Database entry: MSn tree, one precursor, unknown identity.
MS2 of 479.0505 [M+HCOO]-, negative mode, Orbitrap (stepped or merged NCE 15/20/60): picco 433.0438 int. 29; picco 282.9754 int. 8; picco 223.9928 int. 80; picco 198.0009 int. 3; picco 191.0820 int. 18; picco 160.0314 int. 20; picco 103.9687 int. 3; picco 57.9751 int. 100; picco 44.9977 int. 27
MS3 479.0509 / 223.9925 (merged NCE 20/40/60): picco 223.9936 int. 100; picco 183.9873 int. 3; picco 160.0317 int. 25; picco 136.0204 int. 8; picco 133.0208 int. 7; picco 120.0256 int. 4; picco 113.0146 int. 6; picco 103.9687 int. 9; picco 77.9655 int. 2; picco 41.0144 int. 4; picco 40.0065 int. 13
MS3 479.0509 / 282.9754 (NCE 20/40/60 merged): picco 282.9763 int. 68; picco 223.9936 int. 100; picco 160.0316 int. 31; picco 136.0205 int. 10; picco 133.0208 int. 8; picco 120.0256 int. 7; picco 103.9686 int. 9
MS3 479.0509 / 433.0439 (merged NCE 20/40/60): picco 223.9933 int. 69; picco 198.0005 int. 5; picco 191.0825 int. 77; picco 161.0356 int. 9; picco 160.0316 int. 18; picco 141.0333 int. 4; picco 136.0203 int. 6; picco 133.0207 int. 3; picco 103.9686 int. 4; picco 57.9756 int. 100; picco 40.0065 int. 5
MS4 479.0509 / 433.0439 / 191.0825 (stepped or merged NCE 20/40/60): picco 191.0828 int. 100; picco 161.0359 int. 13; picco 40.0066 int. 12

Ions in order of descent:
C19H16FN4O6S2-, minus CH2O2 gives C18H14FN4O4S2-
{"formula": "C18H15FN4O4S2", "smiles": "COc1ccc(CN(c2ncns2)S(=O)(=O)c2ccc(F)c(C#N)c2)c(OC)c1"}
